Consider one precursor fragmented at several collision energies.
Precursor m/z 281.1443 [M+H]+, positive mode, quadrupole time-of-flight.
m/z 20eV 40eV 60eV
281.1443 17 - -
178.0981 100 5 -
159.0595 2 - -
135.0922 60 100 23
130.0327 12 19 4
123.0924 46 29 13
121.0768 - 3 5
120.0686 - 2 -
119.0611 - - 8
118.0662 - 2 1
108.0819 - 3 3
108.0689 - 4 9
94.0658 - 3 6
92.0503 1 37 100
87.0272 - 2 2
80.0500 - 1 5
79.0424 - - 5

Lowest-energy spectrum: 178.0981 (C9H12N3O+) on top. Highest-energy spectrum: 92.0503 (C6H6N+) on top.
Q: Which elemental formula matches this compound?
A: C13H20N4OS
Q: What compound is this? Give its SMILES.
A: CN(C)c1ncccc1CNC(=O)N1CCSCC1
